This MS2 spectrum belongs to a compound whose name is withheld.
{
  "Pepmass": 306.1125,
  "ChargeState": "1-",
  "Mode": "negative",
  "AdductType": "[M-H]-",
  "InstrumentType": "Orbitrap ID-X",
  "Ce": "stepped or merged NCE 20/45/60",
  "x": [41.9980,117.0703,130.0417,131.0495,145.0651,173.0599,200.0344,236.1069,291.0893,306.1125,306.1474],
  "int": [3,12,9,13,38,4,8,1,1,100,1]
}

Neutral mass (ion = [M-H]-): 306.1125 + 1.0073 = 307.1198 Da.
Got 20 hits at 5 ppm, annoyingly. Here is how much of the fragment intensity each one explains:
C13H18N5O2P -0.1 ppm, 89%
C9H15F2N7O3 -2.2 ppm, 99%
C19H17NO3 -3.5 ppm, 99%
C10H19FN5O3P -3.8 ppm, 100%
Rather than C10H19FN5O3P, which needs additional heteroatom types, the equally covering C19H17NO3 is selected (-3.5 ppm, RDBE 12).
Fragment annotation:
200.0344 C11H6NO3-, loss of C8H10
173.0599 C11H9O2-, loss of C8H7NO
145.0651 C10H9O-, loss of C9H7NO2
131.0495 C9H7O-, loss of C10H9NO2
130.0417 C9H6O-, loss of C10H10NO2
117.0703 C9H9-, loss of C10H7NO3
Cleaved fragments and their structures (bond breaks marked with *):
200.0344 *C(=O)C1=C(O)C(=O)N(*)C1c1ccccc1
173.0599 *C(O)=C(C(C)=O)C(*)c1ccccc1
This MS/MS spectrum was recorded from CC(=O)C1=C(O)C(=O)N(Cc2ccccc2)C1c1ccccc1, which has the formula C19H17NO3.
Why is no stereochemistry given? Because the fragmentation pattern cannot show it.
